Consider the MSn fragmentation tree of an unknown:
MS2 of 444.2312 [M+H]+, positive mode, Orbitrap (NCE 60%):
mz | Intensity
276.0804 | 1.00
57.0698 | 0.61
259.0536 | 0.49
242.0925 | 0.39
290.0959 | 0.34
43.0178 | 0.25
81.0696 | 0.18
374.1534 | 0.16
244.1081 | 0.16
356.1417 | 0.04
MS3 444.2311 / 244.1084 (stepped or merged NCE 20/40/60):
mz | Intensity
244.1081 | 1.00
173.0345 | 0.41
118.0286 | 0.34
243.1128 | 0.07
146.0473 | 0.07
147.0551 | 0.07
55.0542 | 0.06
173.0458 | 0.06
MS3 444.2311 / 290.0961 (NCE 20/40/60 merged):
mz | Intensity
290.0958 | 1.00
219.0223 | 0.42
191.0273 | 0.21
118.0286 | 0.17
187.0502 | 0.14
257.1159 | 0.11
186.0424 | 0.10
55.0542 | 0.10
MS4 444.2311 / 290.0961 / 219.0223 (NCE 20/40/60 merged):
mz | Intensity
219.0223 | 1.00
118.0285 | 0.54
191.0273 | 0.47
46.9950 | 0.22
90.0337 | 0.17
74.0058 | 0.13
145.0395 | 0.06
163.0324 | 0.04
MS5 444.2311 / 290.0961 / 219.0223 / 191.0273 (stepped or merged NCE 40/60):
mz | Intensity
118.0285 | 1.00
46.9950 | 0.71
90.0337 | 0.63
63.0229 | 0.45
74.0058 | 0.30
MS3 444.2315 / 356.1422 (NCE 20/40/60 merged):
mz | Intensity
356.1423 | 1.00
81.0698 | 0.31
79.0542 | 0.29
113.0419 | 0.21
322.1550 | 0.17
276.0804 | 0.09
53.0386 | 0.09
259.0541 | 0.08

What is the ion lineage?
C24H34N3O3S+, minus C11H20OS gives C13H14N3O2+
C24H34N3O3S+, minus C5H12O gives C19H22N3O2S+
- Neutral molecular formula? C24H33N3O3S
- Resolved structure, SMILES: CCCCCn1c(SCC(=O)C(C)(C)C)nc2cc(C(=O)N3CCCC3)ccc2c1=O
